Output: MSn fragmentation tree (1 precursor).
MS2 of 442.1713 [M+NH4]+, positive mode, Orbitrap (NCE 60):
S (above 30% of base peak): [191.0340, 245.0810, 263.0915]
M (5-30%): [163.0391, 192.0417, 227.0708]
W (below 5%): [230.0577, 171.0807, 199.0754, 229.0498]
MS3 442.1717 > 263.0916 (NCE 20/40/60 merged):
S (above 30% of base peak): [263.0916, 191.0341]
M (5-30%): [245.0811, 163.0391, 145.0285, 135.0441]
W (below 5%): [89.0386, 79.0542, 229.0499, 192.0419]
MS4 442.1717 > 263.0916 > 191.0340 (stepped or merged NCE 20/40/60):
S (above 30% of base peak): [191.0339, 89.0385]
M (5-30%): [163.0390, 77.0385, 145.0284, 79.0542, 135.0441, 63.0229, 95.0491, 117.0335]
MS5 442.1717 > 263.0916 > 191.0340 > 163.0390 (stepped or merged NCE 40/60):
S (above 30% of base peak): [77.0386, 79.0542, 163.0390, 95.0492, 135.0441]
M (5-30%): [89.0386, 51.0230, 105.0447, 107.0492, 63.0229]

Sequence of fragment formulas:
C20H28NO10+ -(C6H13NO5)-> C14H15O5+ -(C4H8O)-> C10H7O4+ -(CO)-> C9H7O3+
- Best-fit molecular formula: C20H24O10
- Structure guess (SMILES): CC(C)(O)C1Cc2cc3ccc(=O)oc3c(OC3OC(CO)C(O)C(O)C3O)c2O1
- Common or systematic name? Rutarin
- Where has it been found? Atalantia racemosa
